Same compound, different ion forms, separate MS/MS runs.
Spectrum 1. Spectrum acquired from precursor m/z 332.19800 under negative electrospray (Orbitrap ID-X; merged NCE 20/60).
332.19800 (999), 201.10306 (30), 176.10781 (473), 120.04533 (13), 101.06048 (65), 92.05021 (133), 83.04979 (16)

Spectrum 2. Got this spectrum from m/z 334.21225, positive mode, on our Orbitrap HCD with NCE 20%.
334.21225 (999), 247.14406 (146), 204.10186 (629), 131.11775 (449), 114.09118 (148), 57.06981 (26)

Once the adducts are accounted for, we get 333.2053 from 332.19800 as [M-H]-, 333.2050 from 334.21225 as [M+H]+.
Q: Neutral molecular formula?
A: C18H27N3O3
Q: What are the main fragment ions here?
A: from the [M+H]+ precursor, 247.14406 C14H19N2O2+, 204.10186 C12H14NO2+, 131.11775 C6H15N2O+, 114.09118 C6H12NO+
Q: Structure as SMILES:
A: CC(C)(C)C(=O)Nc1ccccc1C(=O)NCCN1CCOCC1
Q: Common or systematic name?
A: 2-[(2,2-dimethylpropanoyl)amino]-N-[2-(4-morpholinyl)ethyl]benzamide
